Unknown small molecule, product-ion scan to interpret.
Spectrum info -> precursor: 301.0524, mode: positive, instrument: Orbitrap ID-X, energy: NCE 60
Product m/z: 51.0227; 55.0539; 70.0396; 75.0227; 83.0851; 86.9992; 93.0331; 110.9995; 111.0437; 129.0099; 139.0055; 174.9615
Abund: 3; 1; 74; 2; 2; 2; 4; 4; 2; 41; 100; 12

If [M+H]+ is correct, the neutral compound is 301.0524 - 1.0073 = 300.0451 Da.
Mass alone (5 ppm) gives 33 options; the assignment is C11H13ClN4O2S, error +1.2 ppm, RDBE 7.
Explaining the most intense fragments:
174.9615 C6H4ClO2S+, loss of C5H10N4
110.9995 C6H4Cl+, loss of C5H10N4O2S
70.0396 C2H4N3+, loss of C9H10ClNO2S
Identified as CC(CNS(=O)(=O)c1ccc(Cl)cc1)n1cncn1 (molecular formula C11H13ClN4O2S).
